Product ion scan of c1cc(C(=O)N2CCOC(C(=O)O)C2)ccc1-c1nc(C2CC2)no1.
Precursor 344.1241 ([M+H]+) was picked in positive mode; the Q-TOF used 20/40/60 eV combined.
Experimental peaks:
#mass	rel. int. (%)	ion
213.066	100	C12H9N2O2+
104.026	56
132.021	18
344.124	15	C17H18N3O5+
298.119	6	C16H16N3O3+
103.018	6	C7H3O+
76.031	5	C6H4+
140.050	4	C10H6N+
Collision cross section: 186.7
